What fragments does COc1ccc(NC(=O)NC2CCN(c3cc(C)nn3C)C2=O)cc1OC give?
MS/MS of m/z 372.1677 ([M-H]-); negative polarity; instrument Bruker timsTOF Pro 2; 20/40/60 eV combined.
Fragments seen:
372.168 | 1.00;
297.096 | 0.05;
219.089 | 0.37;
164.035 | 0.10;
163.099 | 0.08;
149.012 | 0.22;
137.048 | 0.24;
122.025 | 0.28
CCS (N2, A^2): 196.2
